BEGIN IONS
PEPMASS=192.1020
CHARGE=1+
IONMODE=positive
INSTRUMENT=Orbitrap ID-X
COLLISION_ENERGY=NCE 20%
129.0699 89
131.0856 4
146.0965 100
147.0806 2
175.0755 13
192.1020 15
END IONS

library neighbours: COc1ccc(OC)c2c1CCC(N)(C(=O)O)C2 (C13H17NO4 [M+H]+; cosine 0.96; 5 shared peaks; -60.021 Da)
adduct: [M+H]+
formula: C11H13NO2
precursor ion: C11H14NO2+
fragments: 175.0755 C11H11O2+; 146.0965 C10H12N+; 129.0699 C10H9+
smiles: NC1(C(=O)O)CCc2ccccc2C1
